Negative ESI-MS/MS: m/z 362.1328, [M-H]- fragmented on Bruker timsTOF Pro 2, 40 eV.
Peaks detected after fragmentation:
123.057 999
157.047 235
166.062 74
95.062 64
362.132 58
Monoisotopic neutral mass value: 363.1394
Molecular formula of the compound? C18H19F2N3O3
What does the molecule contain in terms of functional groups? amide; benzene ring
Structure, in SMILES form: Cc1n[nH]c(=O)c(C(=O)NC2CCCc3cc(OC(F)F)ccc32)c1C
